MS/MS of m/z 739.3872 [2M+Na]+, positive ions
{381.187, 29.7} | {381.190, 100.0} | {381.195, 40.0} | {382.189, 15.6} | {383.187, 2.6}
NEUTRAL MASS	358.2005
FORMULA	C19H26N4O3
INSTRUMENT	Bruker timsTOF Pro 2
COLLISION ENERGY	20 eV
